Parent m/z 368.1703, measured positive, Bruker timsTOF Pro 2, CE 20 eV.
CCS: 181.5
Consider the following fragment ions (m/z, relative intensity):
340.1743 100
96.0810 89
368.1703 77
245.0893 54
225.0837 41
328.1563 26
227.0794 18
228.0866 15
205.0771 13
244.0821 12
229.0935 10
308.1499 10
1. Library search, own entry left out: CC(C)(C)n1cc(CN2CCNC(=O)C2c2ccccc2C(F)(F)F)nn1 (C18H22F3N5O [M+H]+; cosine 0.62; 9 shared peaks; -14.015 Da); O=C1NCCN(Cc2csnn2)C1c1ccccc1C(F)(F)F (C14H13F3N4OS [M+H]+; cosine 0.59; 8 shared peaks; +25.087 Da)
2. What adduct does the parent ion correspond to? [M+H]+
3. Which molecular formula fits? C17H20F3N5O
4. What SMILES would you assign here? CC(C)n1cc(CN2CCNC(=O)C2c2ccccc2C(F)(F)F)nn1
